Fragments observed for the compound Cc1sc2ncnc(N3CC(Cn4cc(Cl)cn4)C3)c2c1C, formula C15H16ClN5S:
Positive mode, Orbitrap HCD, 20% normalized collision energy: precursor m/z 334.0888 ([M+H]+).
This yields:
155.0368 : 3% C7H8ClN2+;
192.0589 : 3% C9H10N3S+;
232.0902 : 16% C12H14N3S+;
334.0883 : 100% C15H17ClN5S+
